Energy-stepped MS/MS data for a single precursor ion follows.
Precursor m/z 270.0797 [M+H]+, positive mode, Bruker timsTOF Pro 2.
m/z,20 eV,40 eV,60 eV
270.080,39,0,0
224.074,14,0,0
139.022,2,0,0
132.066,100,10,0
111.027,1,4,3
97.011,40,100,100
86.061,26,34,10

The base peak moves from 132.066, C5H10NO3+, at the lowest energy to 97.011, C5H5S+, at the highest.
Which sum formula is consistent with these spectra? C12H15NO4S. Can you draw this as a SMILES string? O=C(O)C1CN(C(=O)CCc2cccs2)CCO1. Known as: 4-[3-(thiophen-2-yl)propanoyl]morpholine-2-carboxylic acid.
